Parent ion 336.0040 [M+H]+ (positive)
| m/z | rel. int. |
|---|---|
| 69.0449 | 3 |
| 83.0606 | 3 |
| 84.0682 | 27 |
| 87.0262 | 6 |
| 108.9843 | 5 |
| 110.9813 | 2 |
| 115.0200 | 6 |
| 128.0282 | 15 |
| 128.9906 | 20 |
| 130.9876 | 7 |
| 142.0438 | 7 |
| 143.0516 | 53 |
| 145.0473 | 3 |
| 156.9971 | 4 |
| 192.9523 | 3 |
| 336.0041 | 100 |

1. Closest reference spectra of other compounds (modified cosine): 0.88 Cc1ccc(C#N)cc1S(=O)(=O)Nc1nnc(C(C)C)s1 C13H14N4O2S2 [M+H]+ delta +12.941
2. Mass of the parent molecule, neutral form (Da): 334.9965
3. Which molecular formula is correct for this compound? C11H11ClFN3O2S2
4. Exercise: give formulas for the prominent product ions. 142.0438 C5H8N3S+, 128.9906 C6H3ClF+, 128.0282 C4H6N3S+
5. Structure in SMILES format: CC(C)c1nnc(NS(=O)(=O)c2cc(F)ccc2Cl)s1
6. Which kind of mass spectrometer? Bruker timsTOF Pro 2
7. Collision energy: stepped 20/40/60 eV
8. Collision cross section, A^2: 167.7
